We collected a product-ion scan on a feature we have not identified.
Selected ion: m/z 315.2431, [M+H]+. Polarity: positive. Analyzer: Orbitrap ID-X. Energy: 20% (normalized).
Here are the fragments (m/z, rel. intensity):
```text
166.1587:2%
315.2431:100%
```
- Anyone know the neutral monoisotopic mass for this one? 314.2358
- What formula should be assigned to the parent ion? C20H31N2O+
- Which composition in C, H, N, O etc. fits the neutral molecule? C20H30N2O
- What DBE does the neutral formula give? 7
- What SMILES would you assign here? C(NC(=O)CCc1ccccc1)C1CCN(C2CCCC2)CC1
